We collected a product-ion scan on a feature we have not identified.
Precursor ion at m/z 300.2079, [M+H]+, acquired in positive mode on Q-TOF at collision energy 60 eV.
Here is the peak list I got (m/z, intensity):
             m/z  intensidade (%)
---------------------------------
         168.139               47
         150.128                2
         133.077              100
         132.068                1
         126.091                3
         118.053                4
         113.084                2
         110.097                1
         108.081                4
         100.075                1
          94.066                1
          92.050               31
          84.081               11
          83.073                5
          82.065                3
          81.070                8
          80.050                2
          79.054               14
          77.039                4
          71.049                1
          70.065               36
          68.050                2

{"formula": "C18H25N3O", "groups": "alcohol, tertiary amine, benzene ring, pyrrolidine, imidazole", "smiles": "n1c(C2CCCN2CC(O)CCC=C)n(C)c2ccccc12"}
